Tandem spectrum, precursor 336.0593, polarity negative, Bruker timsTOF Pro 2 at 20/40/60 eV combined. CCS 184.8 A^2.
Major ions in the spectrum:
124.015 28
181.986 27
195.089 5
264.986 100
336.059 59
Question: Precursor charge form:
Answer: [M-H]-
Question: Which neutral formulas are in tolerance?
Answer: C13H15N5O2S2 (-0.4 ppm), C8H18F2N3O5PS (-2.1 ppm), C15H10F3N3O3 (-2.5 ppm), C7H18Cl2FN7OS (+3.3 ppm); 97 CHNOPSFCl formulas within 10 ppm
Question: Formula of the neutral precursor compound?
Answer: C13H15N5O2S2
Question: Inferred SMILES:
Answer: O=C(CNC(=O)N1CCCC1)Nc1nnc(-c2ccsc2)s1
